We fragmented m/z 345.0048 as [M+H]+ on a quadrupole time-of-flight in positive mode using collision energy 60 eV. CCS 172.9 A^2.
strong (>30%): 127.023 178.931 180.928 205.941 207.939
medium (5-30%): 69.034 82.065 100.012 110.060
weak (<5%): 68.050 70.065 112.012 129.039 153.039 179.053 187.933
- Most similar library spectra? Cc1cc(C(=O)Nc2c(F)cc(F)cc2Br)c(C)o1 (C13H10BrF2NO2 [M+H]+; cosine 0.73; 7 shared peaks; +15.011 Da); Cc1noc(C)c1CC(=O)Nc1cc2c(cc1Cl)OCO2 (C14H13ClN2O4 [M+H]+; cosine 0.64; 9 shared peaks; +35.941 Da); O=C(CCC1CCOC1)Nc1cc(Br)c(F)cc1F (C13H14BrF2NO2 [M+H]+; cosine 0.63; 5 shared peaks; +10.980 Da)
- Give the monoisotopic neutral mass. 343.9972
- Provide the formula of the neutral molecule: C13H11BrF2N2O2
- Which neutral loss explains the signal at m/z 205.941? C7H9NO2
- IHD? 8
- Structure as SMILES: Cc1noc(C)c1CC(=O)Nc1cc(Br)c(F)cc1F
- Library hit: N-(5-bromo-2,4-difluorophenyl)-2-(3,5-dimethyl-1,2-oxazol-4-yl)acetamide
